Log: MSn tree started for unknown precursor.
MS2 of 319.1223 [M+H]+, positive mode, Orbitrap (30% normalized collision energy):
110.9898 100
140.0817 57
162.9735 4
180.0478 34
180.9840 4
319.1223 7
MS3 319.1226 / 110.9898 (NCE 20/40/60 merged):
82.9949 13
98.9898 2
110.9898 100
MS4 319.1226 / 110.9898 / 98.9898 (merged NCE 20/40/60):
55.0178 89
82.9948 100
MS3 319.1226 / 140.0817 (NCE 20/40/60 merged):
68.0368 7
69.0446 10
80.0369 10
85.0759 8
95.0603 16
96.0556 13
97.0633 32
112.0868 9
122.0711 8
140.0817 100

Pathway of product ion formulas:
C15H19N4O2S+, minus C10H16N4O gives C5H3OS+, minus C gives C4H3OS+
C15H19N4O2S+, minus C9H9NOS gives C6H10N3O+
Formula: C15H18N4O2S
Smiles: CN(C)c1cncc(OC2CCN(C(=O)c3cccs3)C2)n1
